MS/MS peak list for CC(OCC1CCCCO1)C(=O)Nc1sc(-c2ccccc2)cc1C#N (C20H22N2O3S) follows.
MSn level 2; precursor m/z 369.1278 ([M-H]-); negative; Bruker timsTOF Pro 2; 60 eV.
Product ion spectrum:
(165.0464 1000);(198.0258 336) = C11H6N2S-
